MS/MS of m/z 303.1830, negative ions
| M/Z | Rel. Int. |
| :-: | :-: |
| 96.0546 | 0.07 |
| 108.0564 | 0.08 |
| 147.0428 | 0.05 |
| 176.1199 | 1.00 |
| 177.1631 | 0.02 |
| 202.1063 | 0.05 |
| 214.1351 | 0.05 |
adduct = [M-H]-
neutral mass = 304.1899
formula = C16H24N4O2
fragments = 214.1351 C13H16N3-, 176.1199 C10H14N3-, 108.0564 C5H6N3-
smiles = O=C(CC1COCCN1)Nc1cc(C2CC3CCC2C3)[nH]n1
instrument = Bruker timsTOF Pro 2
collision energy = 60 eV
ccs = 194.6
